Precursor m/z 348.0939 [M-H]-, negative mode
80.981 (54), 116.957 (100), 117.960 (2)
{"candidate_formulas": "C17H20ClN3OS (-1.1 ppm), C14H18ClF2N3O3 (+2.0 ppm), C12H17F2N5O3S (-2.4 ppm), C15H25ClNO2PS (-5.8 ppm), C11H16FN5O7 (-6.3 ppm); 83 CHNOPSFCl formulas within 10 ppm", "formula": "C17H20ClN3OS", "fragments": "116.957 C4H2ClS-; 80.981 C4HS-", "smiles": "CC(c1ccncc1)N1CCC(NC(=O)c2ccc(Cl)s2)CC1", "instrument": "Bruker timsTOF Pro 2", "collision_energy": "40 eV", "ccs": "189.6"}
